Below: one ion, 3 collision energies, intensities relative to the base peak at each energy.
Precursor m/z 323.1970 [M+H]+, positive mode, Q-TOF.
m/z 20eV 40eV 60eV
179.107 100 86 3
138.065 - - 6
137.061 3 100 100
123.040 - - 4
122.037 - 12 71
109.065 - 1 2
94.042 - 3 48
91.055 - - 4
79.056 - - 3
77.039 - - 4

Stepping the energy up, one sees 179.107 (C11H15O2+) lose its lead to 137.061 (C8H9O2+).
Q: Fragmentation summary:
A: 179.107 C11H15O2+; 137.061 C8H9O2+; 122.037 C7H6O2+; 94.042 C6H6O+
Q: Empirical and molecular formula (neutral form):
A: C17H26N2O4
Q: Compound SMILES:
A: CCCOc1cc(CN2CCOC(C)C2C(N)=O)ccc1OC
Q: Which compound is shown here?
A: (2R,3S)-4-[(4-methoxy-3-propoxyphenyl)methyl]-2-methylmorpholine-3-carboxamide
